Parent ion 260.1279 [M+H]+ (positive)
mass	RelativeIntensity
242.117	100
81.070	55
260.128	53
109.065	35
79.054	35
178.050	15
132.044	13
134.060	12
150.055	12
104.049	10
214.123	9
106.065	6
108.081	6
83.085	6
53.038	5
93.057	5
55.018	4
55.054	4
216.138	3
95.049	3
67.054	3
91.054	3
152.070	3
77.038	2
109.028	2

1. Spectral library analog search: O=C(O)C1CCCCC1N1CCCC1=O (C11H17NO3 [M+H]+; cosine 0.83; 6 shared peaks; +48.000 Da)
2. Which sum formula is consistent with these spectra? C15H17NO3
3. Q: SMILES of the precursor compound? C1CC2C(C1)C2C(=O)Nc1ccc(C)c(C(=O)O)c1
4. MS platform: Orbitrap ID-X
5. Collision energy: stepped or merged NCE 20/30/60
